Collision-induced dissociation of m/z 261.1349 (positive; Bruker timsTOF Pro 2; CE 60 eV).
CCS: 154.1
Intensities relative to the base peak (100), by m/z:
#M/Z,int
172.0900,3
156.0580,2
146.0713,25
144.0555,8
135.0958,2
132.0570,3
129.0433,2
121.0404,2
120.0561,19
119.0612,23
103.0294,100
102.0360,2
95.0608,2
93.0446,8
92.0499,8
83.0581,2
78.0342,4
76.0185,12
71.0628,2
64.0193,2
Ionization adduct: [M+H]+. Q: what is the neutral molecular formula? C13H16N4O2. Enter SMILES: CC(O)C(=O)N1CCN(c2cccc(C#N)n2)CC1. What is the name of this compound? 6-[4-(2-hydroxypropanoyl)piperazin-1-yl]pyridine-2-carbonitrile.
